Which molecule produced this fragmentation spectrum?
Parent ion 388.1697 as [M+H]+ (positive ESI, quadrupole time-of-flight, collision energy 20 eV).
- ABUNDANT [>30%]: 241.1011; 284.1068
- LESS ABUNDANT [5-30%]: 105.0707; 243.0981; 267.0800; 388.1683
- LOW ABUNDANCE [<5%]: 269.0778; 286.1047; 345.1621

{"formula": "C20H25N3O3S", "smiles": "CC(NC(=O)N1CCCN(S(=O)(=O)c2ccccc2)CC1)c1ccccc1"}
